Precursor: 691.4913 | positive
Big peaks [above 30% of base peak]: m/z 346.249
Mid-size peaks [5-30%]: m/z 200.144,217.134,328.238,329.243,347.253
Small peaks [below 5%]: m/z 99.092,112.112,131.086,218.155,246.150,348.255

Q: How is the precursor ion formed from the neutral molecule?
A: [2M+H]+
Q: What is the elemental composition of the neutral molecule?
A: C20H31N3O2
Q: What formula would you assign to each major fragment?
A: 346.249 C20H32N3O2+; 328.238 C20H30N3O+; 217.134 C13H17N2O+; 200.144 C14H18N+; 112.112 C7H14N+
Q: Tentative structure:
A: CN1CCN(Cc2ccc(C(=O)N(CC(C)(C)O)C3CC3)cc2)CC1
Q: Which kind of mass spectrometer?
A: Bruker timsTOF Pro 2
Q: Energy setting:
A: 20/40/60 eV combined
Q: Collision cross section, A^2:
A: 262.8
